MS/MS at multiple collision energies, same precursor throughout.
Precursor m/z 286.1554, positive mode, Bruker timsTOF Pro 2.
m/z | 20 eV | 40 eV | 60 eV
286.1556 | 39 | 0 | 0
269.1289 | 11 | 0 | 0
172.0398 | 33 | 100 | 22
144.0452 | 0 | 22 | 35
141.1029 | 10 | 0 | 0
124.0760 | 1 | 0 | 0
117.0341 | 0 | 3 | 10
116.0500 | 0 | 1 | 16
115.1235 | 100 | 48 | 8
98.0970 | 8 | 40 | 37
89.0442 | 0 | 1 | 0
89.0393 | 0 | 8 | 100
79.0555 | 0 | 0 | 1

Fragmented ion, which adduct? [M+H]+. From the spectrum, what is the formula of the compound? C16H19N3O2. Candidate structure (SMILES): NCC1CCCN(C(=O)c2c[nH]c(=O)c3ccccc23)C1.
